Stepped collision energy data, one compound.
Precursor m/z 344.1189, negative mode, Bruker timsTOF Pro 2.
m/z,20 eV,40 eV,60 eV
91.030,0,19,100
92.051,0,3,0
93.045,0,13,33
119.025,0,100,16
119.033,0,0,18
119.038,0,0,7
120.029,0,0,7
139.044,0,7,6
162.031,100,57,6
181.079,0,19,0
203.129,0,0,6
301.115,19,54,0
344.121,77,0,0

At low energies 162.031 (C7H4N3O2-) dominates the spectrum; 91.030 (C5H3N2-) does so at high energies.
ADDUCT: [M-H]-
FRAGMENTS: 301.115 C15H17N4OS-, 162.031 C7H4N3O2-, 119.025 C6H3N2O-, 93.045 C5H5N2-, 91.030 C5H3N2-
FORMULA: C16H19N5O2S
SMILES: NC(=O)c1cccc(NC(=O)N2CCN(Cc3ccsc3)CC2)n1
